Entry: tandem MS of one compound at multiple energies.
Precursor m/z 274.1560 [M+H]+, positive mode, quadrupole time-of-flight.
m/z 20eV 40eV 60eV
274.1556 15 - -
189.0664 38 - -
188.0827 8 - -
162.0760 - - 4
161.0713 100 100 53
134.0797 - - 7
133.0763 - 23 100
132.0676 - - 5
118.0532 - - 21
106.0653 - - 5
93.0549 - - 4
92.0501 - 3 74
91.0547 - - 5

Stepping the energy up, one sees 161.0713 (C9H9N2O+) lose its lead to 133.0763 (C8H9N2+).
Annotate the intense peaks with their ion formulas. 189.0664 C10H9N2O2+, 161.0713 C9H9N2O+, 133.0763 C8H9N2+, 118.0532 C7H6N2+, 92.0501 C6H6N+. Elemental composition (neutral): C15H19N3O2. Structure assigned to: N-cyclopentyl-2-(3-methyl-2-oxo-2,3-dihydro-1H-1,3-benzodiazol-1-yl)acetamide. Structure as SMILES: Cn1c(=O)n(CC(=O)NC2CCCC2)c2ccccc21.
